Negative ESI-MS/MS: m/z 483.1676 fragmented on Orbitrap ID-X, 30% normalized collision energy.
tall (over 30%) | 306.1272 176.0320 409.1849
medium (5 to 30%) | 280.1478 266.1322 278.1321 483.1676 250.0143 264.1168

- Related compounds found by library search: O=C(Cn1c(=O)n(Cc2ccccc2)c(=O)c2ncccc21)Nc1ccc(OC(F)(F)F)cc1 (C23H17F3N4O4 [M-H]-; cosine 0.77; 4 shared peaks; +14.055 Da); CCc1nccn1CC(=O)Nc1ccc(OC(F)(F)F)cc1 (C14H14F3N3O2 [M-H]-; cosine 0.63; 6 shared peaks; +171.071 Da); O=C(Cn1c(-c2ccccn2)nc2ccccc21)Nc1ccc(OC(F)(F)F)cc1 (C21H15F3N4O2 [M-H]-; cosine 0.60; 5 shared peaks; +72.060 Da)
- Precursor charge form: [M-H]-
- Predicted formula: C22H27F3N4O3S
- MS2 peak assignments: 306.1272 C15H20N3O2S-
- Which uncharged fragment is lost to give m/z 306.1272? C7H6F3NO
- Groups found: amide; tertiary amine; thioether; benzene ring; pyrimidine; trifluoromethyl
- Connectivity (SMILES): CN(C)CCCn1c2c(c(SCC(=O)Nc3ccc(OC(F)(F)F)cc3)nc1=O)CCCC2
